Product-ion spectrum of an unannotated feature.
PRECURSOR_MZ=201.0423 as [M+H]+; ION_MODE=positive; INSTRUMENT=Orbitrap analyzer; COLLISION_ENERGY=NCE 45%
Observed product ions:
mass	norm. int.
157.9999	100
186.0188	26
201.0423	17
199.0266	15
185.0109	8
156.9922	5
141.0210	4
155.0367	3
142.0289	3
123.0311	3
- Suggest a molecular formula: C8H9ClN2O2
- Predicted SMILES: CN(C)c1ncc(C(=O)O)cc1Cl
